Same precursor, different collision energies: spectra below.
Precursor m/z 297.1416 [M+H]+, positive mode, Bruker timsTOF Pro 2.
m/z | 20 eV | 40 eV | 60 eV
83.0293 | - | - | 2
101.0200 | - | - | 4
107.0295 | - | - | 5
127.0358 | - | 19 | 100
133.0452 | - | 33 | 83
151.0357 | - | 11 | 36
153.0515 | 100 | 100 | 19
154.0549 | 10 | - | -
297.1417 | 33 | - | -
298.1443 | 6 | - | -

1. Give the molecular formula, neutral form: C15H18F2N2O2
2. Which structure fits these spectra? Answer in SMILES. NC(=O)C1(O)CCCN(CC=Cc2ccc(F)cc2F)C1
